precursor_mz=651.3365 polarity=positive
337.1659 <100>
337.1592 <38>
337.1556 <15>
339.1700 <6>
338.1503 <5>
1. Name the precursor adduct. [2M+Na]+
2. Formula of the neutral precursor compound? C17H22N4O2
3. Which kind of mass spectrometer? Bruker timsTOF Pro 2
4. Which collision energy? 40 eV
5. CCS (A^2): 247.3
